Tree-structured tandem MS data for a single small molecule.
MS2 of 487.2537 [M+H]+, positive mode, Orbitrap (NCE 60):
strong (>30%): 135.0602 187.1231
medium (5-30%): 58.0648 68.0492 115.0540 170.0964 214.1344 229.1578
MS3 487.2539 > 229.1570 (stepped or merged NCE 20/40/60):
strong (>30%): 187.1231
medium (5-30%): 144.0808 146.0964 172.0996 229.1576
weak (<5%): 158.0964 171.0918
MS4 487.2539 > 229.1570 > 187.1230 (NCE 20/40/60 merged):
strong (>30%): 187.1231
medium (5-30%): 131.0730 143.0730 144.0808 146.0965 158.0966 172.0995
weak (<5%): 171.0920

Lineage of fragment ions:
C26H36FN4O2S+ -(C12H17FNO2S)-> C14H19N3+ -(C2H4N)-> C12H15N2+
1. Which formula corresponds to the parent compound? C26H35FN4O2S
2. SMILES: CN(C)C1CN(C2CCc3cccc(F)c32)CC1c1ccc(N2CCN(S(C)(=O)=O)CC2)cc1
